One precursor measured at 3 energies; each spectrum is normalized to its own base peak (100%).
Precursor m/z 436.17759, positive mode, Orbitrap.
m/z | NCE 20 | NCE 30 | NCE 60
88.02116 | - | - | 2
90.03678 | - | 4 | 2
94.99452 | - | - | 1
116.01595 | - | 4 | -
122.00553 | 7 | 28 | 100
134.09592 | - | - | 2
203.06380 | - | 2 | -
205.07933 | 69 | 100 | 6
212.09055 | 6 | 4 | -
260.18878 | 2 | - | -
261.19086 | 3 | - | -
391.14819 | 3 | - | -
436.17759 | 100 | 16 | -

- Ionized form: [M+H]+
- Which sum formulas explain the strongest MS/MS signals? 205.07933 C11H13N2S+; 122.00553 C6H4NS+
- Formula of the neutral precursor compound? C21H24F3N5S
- Which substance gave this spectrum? 5-[(4-{4-[6-(trifluoromethyl)pyridin-2-yl]piperazin-1-yl}piperidin-1-yl)methyl]thiophene-2-carbonitrile
- Report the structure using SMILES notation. N#Cc1ccc(CN2CCC(N3CCN(c4cccc(C(F)(F)F)n4)CC3)CC2)s1
